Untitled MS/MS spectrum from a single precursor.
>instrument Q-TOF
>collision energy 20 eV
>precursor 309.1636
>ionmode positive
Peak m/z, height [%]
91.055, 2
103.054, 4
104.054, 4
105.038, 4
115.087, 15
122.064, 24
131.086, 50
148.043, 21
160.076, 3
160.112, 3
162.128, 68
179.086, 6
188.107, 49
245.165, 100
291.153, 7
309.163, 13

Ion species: [M+H]+. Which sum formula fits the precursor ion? C16H25N2O2S+. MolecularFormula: C16H24N2O2S. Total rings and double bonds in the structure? 6. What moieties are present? urea; benzene ring. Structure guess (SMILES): CC(CS(C)=O)NC(=O)N(C)CC1(c2ccccc2)CC1.
